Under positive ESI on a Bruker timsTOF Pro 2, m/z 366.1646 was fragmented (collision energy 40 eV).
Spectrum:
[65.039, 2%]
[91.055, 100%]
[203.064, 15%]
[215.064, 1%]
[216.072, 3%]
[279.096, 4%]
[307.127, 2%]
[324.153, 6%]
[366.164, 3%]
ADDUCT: [M+H]+
NEUTRAL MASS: 365.1562
FRAGMENTS: 324.153 C19H22N3S+; 203.064 C11H11N2S+; 91.055 C7H7+
FORMULA: C21H23N3OS
RDBE: 12
SMILES: CC(=O)NCCCc1ccc(-c2csc(NCc3ccccc3)n2)cc1
